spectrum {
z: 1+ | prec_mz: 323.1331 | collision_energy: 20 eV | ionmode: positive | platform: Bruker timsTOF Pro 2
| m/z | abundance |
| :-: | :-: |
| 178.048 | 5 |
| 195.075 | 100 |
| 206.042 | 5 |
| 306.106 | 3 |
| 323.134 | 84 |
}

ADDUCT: [M+H]+
CANDIDATE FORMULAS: C12H17F3N4O3 (+1.7 ppm), C16H25Cl2FO (-2.6 ppm), C11H22ClF3N2O3 (-4.0 ppm), C14H26O4S2 (-4.4 ppm), C13H24FN2O2PS (-6.8 ppm); 48 CHNOPSFCl formulas within 10 ppm
FORMULA: C12H17F3N4O3
PRECURSOR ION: C12H18F3N4O3+
SMILES: NC(=O)C1CN(CC(=O)N2CCNC(=O)C2)CC1C(F)(F)F
